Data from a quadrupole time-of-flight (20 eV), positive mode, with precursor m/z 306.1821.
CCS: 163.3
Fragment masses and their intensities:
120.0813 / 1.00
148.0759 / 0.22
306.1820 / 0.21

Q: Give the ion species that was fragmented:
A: [M+H]+
Q: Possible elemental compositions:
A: C14H28NO4P (-2.5 ppm), C16H23N3O3 (+2.9 ppm), C14H25F2N3S (+3.6 ppm); 16 CHNOPSFCl formulas within 10 ppm
Q: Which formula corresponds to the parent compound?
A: C16H23N3O3
Q: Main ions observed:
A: 148.0759 C9H10NO+; 120.0813 C8H10N+
Q: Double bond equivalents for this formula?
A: 7
Q: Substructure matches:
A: amide; methoxy; pyridine; piperazine
Q: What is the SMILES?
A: c1(C(C)(C)C(=O)N2CCN(C(=O)COC)CC2)ccccn1
